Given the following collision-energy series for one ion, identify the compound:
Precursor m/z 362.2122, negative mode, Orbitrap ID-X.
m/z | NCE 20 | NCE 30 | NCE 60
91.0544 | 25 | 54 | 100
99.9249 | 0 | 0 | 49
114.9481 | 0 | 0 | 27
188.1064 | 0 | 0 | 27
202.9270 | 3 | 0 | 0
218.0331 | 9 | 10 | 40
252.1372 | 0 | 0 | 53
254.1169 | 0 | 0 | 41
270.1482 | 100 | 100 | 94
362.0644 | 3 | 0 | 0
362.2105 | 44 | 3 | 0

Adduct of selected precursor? [M-H]-. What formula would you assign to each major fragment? 254.1169 C16H16NO2-; 252.1372 C17H18NO-; 188.1064 C12H14NO-; 91.0544 C7H7-. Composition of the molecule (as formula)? C24H29NO2. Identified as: 9-Benzyl-3,3,6,6-tetramethyl-3,4,6,7,9,10-hexahydro-1,8(2H,5H)-acridinedione. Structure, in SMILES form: CC1(C)CC(=O)C2=C(C1)NC1=C(C(=O)CC(C)(C)C1)C2Cc1ccccc1.
